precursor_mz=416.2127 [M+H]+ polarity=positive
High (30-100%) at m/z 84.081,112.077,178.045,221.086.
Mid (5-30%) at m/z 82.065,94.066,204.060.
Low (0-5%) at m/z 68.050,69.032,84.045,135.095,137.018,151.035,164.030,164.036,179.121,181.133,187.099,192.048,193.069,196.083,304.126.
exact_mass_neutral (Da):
415.2042
Formula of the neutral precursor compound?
C21H29N5O2S
Molecular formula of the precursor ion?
C21H30N5O2S+
Groups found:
amide, pyridine, piperidine, piperazine, thiazole
What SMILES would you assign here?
CC(C)(C)C(=O)N1CCC(C(=O)N2CCN(c3nc4cccnc4s3)CC2)CC1
Which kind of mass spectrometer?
Bruker timsTOF Pro 2
Energy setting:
60 eV
Collision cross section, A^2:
187.8
